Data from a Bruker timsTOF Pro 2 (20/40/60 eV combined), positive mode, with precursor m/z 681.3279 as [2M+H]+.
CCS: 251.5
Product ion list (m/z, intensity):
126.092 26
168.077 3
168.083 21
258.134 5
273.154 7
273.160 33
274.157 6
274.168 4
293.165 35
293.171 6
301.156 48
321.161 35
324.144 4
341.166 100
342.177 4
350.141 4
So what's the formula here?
C17H22F2N2O3
Functional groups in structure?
amide, benzene ring, piperidine
Report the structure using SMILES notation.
C(C(N)=O)C1CCCN(C(=O)C(F)(F)c2ccccc2OCC)C1
So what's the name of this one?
2-{1-[2-(2-ethoxyphenyl)-2,2-difluoroacetyl]piperidin-3-yl}acetamide
